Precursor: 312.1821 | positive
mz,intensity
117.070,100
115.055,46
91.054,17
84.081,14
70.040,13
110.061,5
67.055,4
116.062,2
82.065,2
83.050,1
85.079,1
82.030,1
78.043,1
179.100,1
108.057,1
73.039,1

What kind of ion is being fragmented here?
[M+H]+
Candidate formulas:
C9H23ClFN9 (-0.2 ppm), C17H21N5O (+0.7 ppm), C15H26N3O2P (-4.6 ppm), C11H26ClN5O3 (+7.7 ppm), C12H27FN3O3P (-8.3 ppm); 20 CHNOPSFCl formulas within 10 ppm
Formula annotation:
C17H21N5O
Give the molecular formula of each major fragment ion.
117.070 C9H9+, 115.055 C9H7+, 91.054 C7H7+
Give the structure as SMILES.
C1(n2cncn2)CCN(C(=O)NC2CCc3ccccc32)CC1
Instrument:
Bruker timsTOF Pro 2
Collision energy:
60 eV
CCS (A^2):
164.4
